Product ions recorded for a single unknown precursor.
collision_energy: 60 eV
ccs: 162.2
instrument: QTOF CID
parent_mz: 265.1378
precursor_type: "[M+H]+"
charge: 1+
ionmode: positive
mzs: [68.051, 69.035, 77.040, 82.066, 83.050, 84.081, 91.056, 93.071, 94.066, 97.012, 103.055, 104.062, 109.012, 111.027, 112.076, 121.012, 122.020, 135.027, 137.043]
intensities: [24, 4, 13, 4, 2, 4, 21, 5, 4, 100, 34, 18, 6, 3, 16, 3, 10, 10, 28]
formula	C14H20N2OS
smiles	O=C(CC1CCNC1)N1CCCC1c1ccsc1
